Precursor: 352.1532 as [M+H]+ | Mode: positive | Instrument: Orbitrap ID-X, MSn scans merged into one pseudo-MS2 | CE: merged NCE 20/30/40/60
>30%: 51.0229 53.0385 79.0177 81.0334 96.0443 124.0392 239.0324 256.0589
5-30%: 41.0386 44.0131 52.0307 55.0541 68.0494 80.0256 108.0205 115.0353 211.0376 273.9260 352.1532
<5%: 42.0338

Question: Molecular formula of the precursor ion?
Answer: C16H22F4NO3+
Question: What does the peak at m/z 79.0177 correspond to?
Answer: C5H3O+
Question: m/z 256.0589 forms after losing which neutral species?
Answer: C7H12
Question: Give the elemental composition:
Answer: C16H21F4NO3
Question: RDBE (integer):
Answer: 5
Question: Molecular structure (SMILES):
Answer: O(Cc1ccc(C(=O)NC2CCCCCC2)o1)CC(F)(F)C(F)F
